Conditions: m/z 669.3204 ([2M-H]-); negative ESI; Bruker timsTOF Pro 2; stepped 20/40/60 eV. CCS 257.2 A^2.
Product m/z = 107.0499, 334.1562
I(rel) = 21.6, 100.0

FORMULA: C20H21N3O2
SMILES: Cc1cc(C)n(-c2ccccc2CNC(=O)Cc2cccc(O)c2)n1
